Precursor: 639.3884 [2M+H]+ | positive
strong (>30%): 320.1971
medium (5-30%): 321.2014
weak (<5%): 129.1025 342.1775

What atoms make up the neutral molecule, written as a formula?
C17H25N3O3
Major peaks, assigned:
320.1971 C17H26N3O3+
How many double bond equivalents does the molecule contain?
7
Annotated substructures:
lactam, phenol, urea, benzene ring, piperazine
Structure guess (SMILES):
Cc1cc(CCNC(=O)N2CC(=O)N(C)C(C)C2)cc(C)c1O
Instrument:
Bruker timsTOF Pro 2
Energy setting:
20 eV
Collision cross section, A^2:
245.8
